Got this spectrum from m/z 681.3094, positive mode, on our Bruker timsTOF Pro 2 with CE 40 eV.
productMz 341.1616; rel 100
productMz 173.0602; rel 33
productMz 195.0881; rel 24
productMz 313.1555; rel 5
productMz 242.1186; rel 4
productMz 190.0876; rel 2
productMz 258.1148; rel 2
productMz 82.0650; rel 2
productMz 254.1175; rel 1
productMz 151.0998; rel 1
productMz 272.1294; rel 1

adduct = [2M+H]+
formula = C18H20N4O3
precursor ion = C36H41N8O6+
fragments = 341.1616 C18H21N4O3+, 242.1186 C15H16NO2+, 195.0881 C8H11N4O2+, 173.0602 C11H9O2+
smiles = C1(O)(Cn2ccnn2)CCN(C(=O)c2oc3c(C)cccc3c2C)C1
